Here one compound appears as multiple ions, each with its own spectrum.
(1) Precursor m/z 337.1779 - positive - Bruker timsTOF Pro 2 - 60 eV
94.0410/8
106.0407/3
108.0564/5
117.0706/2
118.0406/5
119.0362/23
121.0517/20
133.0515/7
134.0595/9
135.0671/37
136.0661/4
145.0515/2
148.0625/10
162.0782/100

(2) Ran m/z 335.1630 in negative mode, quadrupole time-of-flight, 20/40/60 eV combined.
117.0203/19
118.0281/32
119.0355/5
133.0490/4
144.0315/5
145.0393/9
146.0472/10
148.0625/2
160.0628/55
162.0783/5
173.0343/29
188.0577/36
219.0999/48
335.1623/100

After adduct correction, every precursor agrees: 336.1706 from 337.1779 as [M+H]+; 336.1703 from 335.1630 as [M-H]-.
Formula	C18H20N6O
Fragments	from the [M+H]+ precursor, 162.0782 C7H8N5+; 148.0625 C6H6N5+; 133.0515 C6H5N4+; 121.0517 C5H5N4+; 119.0362 C5H3N4+
Smiles	CN(CC(=O)N(C)C1Cc2ccccc2C1)c1ncnc2nc[nH]c12
Name	N-(2,3-dihydro-1H-inden-2-yl)-N-methyl-2-[methyl(7H-purin-6-yl)amino]acetamide
